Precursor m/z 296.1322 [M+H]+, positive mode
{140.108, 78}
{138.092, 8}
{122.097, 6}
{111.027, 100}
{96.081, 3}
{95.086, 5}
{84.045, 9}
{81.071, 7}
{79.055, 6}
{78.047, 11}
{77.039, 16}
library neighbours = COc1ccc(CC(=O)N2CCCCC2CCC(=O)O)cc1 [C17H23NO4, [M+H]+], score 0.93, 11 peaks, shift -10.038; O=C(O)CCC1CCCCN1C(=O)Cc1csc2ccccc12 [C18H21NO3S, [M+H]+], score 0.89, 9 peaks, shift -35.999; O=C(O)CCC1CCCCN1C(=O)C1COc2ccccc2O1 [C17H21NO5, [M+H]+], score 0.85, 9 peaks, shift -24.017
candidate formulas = C8H21N7OS2 (+0.1 ppm), C15H21NO3S (+2.4 ppm), C13H23F2NS2 (+3.1 ppm), C10H22ClN5OS (+5.3 ppm), C7H17F4N5O3 (-6.2 ppm); 21 CHNOPSFCl formulas within 10 ppm
formula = C15H21NO3S
fragments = 140.108 C8H14NO+; 138.092 C8H12NO+; 122.097 C8H12N+; 111.027 C6H7S+; 84.045 C4H6NO+; 81.071 C6H9+; 78.047 C6H6+; 77.039 C6H5+
smiles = Cc1ccc(CC(=O)N2CCCCC2CCC(=O)O)s1
name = 3-{1-[2-(5-methylthiophen-2-yl)acetyl]piperidin-2-yl}propanoic acid
instrument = Bruker timsTOF Pro 2
collision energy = 60 eV
ccs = 166.6
